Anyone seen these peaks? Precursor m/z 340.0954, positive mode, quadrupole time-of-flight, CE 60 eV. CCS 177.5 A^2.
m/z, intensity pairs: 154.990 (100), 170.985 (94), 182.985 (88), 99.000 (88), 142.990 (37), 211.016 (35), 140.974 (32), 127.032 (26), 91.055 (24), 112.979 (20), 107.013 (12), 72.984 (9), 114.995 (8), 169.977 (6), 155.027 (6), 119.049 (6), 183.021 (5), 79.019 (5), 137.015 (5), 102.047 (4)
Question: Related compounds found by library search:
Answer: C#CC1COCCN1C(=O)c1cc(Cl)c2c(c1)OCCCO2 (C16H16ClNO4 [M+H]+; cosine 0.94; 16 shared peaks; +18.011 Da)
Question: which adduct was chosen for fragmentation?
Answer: [M+H]+
Question: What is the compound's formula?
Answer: C16H18ClNO5
Question: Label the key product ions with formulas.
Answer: 182.985 C8H4ClO3+, 170.985 C7H4ClO3+, 154.990 C7H4ClO2+, 142.990 C6H4ClO2+, 99.000 C5H4Cl+
Question: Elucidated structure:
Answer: COC(=O)C1CCCN1C(=O)c1cc(Cl)c2c(c1)OCCCO2
